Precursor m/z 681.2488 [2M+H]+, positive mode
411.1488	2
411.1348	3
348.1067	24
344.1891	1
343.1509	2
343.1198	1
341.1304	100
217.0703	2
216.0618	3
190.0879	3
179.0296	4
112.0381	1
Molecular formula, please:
C19H17FN2O3
2D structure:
Cc1cc(F)ccc1NC(=O)c1ccc(CN2C(=O)CCC2=O)cc1
Which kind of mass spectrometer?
Bruker timsTOF Pro 2
Which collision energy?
40 eV
